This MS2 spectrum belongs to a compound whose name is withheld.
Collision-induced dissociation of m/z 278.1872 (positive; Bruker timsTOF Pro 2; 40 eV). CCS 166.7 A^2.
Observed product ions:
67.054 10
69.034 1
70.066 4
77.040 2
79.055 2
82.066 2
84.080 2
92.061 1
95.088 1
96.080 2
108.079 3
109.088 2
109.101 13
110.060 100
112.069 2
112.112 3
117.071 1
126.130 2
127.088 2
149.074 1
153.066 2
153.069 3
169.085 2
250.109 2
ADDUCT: [M+H-H2O]+
FRAGMENTS: 110.060 C6H8NO+, 109.101 C8H13+, 70.066 C4H8N+, 67.054 C5H7+
FORMULA: C15H25N3O3
RDBE: 5
GROUPS: urea
NAME: 3-[(4,5-dimethyl-1,3-oxazol-2-yl)methyl]-1-(2,2,5,5-tetramethyloxolan-3-yl)urea
SMILES: Cc1nc(CNC(=O)NC2CC(C)(C)OC2(C)C)oc1C
